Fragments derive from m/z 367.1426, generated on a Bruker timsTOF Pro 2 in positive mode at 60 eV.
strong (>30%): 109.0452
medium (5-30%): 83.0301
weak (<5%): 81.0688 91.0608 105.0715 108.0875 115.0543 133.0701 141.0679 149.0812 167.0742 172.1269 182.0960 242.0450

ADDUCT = [M+Na]+
CANDIDATE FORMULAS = C19H21FN2O3 (-0.7 ppm), C16H25ClF4O (+1.1 ppm), C14H25ClN6S (-4.7 ppm), C19H24N2O2S (-7.2 ppm), C11H26ClFN6OS (-8.0 ppm); 63 CHNOPSFCl formulas within 10 ppm
FORMULA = C19H21FN2O3
FRAGMENTS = 109.0452 C7H6F+
DIAGNOSTIC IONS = 109.0452 = fluorobenzyl
SMILES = O=C(c1cc(C2CC2)on1)N(Cc1ccc(F)cc1)C1CCOCC1
